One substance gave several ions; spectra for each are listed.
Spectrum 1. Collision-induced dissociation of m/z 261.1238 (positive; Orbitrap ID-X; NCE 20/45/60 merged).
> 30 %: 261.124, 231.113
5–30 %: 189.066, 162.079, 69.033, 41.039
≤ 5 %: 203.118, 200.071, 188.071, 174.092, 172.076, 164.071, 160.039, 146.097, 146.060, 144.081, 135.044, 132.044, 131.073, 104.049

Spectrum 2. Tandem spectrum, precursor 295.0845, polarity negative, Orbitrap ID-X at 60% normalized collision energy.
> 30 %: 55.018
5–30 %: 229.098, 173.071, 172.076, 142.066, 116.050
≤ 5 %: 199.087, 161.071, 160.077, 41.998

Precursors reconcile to 260.1165 from 261.1238 as [M+H]+; 260.1151 from 295.0845 as [M+Cl]-.
formula	C14H16N2O3
fragments	from the [M+H]+ precursor, 231.113 C13H15N2O2+; 189.066 C10H9N2O2+; 162.079 C9H10N2O+; 69.033 C4H5O+; 41.039 C3H5+
smiles	CN1Cc2c(NC(=O)C3(C)COC3)cccc2C1=O
